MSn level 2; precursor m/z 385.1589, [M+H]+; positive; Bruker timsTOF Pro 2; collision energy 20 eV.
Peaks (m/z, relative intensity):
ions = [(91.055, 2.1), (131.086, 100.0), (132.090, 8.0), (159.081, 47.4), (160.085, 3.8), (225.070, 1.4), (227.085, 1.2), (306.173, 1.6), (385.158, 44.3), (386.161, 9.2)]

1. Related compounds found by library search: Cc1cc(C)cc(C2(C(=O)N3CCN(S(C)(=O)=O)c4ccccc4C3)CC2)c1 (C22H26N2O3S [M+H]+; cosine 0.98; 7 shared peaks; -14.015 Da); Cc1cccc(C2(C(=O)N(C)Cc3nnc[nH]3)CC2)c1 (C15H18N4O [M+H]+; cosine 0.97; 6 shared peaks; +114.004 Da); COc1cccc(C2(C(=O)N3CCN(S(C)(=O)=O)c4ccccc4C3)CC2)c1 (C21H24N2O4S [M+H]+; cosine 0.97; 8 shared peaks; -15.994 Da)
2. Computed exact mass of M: 384.1508
3. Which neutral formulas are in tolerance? C13H23ClF6N4 (+0.2 ppm), C21H24N2O3S (+2.2 ppm), C22H25O4P (+6.7 ppm), C13H25FN4O6S (+9.7 ppm); 112 CHNOPSFCl formulas within 10 ppm
4. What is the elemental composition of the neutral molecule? C21H24N2O3S
5. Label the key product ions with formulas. 159.081 C11H11O+; 131.086 C10H11+
6. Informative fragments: 91.055 = benzyl/tropylium
7. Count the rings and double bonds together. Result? 11
8. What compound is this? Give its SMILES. Cc1ccccc1C1(C(=O)N2CCN(S(C)(=O)=O)c3ccccc3C2)CC1
